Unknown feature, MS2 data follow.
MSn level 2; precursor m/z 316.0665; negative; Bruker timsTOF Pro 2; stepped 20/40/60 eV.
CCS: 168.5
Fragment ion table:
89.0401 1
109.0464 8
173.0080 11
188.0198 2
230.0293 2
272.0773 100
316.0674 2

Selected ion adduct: [M-H]-
Neutral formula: C13H16FNO5S
Any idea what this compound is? 2-[4-(3-fluoro-4-methylbenzenesulfonyl)morpholin-3-yl]acetic acid
Putative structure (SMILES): Cc1ccc(S(=O)(=O)N2CCOCC2CC(=O)O)cc1F
